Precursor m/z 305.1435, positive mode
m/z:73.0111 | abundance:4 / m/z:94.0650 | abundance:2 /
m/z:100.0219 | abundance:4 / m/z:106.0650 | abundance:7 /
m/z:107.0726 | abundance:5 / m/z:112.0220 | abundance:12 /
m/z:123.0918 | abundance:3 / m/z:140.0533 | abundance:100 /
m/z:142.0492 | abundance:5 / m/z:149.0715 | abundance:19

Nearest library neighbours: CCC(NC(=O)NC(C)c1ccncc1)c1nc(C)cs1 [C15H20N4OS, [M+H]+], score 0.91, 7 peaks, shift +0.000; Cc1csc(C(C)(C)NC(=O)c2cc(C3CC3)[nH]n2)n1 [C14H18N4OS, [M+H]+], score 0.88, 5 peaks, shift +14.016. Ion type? [M+H]+. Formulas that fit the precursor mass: C11H23ClF2N2O3 (-1.0 ppm), C15H20N4OS (+1.5 ppm), C14H25ClN2OS (-4.6 ppm); 31 CHNOPSFCl formulas within 10 ppm. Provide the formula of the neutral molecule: C15H20N4OS. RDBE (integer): 8. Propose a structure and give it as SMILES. C(=O)(NCc1ccc(C)nc1)NC(CC)c1nc(C)cs1. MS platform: Bruker timsTOF Pro 2. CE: 40 eV. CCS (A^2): 173.9.
